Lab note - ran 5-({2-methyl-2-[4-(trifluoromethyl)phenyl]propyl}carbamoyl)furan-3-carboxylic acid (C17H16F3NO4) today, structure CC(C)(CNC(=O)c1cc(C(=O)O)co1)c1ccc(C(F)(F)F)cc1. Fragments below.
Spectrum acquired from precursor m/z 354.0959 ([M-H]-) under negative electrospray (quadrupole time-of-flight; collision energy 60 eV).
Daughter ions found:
strong (>30%): 167.068 147.061
medium (5-30%): 127.054 163.036 95.037 94.029 164.030 123.034
Collision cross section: 195.2
